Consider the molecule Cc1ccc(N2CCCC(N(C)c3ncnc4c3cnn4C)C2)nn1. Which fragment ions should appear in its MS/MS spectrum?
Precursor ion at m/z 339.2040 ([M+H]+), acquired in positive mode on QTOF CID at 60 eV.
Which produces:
**+++ (above 30% of base peak)** 122.0717 / 148.0876 / 176.1189 / 188.0940
**++ (5-30%)** 93.0450 / 94.0521 / 95.0605 / 134.0718
Collision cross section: 176.4
